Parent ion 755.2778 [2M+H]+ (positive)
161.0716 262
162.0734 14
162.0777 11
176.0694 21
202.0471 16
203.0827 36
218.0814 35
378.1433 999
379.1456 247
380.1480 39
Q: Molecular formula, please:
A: C19H18F3N3O2
Q: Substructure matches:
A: amide, nitrile, benzene ring, pyridine, aryl fluoride
Q: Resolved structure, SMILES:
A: Cc1[nH]c(=O)c(C#N)c(C)c1CCC(=O)N(CC(F)F)c1ccccc1F
Q: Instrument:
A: Bruker timsTOF Pro 2
Q: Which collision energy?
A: 60 eV
Q: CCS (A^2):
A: 264.6
